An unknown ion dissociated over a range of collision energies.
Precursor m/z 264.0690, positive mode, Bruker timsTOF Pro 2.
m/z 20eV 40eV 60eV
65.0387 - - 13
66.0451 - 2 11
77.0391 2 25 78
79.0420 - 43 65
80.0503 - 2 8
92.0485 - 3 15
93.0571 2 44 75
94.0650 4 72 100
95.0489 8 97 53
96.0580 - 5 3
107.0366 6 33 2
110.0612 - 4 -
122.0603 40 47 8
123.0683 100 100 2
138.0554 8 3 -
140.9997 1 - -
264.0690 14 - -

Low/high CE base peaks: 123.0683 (C7H9NO+) / 94.0650 (C6H8N+).
- Which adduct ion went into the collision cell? [M+H]+
- Annotate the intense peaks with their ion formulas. 123.0683 C7H9NO+; 122.0603 C7H8NO+; 107.0366 C6H5NO+; 95.0489 C6H7O+; 94.0650 C6H8N+; 93.0571 C6H7N+; 92.0485 C6H6N+; 79.0420 C5H5N+
- Formula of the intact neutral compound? C13H13NO3S
- What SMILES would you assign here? COc1cccc(NS(=O)(=O)c2ccccc2)c1
